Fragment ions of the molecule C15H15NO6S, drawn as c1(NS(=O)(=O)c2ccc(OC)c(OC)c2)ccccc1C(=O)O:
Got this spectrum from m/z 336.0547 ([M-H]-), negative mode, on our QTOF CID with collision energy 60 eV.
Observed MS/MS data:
210.056; 10 | 198.056; 47 | 197.048; 9 | 170.061; 100 |
142.066; 85 | 116.050; 12 | 95.013; 16 | 92.050; 24 C6H6N-
CCS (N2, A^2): 170.6
